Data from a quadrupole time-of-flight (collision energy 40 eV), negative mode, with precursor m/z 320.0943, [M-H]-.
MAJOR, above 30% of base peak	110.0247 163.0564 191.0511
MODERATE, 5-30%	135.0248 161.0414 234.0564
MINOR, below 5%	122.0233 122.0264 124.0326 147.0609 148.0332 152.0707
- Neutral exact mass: 321.1013
- What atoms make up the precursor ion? C16H15FNO5-
- Which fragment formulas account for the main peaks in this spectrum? 191.0511 C11H8FO2-, 163.0564 C10H8FO-, 110.0247 C5H4NO2-
- Ion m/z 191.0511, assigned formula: C11H8FO2-
- Fragment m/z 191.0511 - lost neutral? C5H7NO3
- Which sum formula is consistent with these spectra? C16H16FNO5
- RDBE: 9
- Groups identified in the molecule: carboxylic acid, amide, benzene ring, furan, aryl fluoride
- Which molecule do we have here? 3-({5-[(4-fluorophenoxy)methyl]furan-2-yl}formamido)butanoic acid
- Structure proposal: CC(CC(=O)O)NC(=O)c1ccc(COc2ccc(F)cc2)o1
